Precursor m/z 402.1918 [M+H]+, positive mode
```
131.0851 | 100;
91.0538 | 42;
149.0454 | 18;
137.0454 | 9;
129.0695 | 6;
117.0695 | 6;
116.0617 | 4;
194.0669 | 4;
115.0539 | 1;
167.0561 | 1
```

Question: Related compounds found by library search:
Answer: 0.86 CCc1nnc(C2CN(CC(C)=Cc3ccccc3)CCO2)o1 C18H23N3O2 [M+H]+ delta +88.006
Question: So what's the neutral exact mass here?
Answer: 401.1852
Question: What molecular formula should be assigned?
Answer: C23H23N5O2
Question: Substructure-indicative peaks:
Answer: 91.0538 = benzyl/tropylium
Question: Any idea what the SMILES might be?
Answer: c1cccc(CCCC(NC(=O)Cn2ncc3c(=O)[nH]cnc32)c2ccccc2)c1
Question: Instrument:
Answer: Orbitrap ID-X
Question: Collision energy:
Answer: 60% (normalized)
